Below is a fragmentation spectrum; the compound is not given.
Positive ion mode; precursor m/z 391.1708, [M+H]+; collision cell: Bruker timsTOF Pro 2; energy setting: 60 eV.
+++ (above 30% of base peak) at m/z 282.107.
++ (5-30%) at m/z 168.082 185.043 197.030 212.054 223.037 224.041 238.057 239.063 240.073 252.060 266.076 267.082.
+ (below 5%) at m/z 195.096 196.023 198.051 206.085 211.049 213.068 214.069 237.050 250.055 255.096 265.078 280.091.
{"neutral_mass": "390.1627", "precursor_ion": "C21H23N6S+", "fragments": "282.107 C16H16N3S+, 267.082 C15H13N3S+, 266.076 C15H12N3S+, 252.060 C14H10N3S+, 240.073 C14H12N2S+, 239.063 C14H11N2S+, 238.057 C14H10N2S+, 224.041 C13H8N2S+", "formula": "C21H22N6S", "rdbe": "14", "groups": "benzene ring; thiophene; pyrimidine", "smiles": "Cc1ccc(-c2csc3ncnc(NCCn4cnnc4C4CC4)c23)cc1C"}
